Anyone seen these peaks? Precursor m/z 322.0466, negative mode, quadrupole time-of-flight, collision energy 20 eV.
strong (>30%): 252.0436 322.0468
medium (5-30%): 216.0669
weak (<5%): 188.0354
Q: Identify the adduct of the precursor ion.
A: [M-H]-
Q: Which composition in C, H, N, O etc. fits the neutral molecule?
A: C13H13ClF3NO3
Q: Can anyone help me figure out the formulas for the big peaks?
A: 252.0436 C12H11ClNO3-; 216.0669 C12H10NO3-
Q: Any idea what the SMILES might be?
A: O=C(c1cc(O)ccc1Cl)N1CCCC(O)(C(F)(F)F)C1
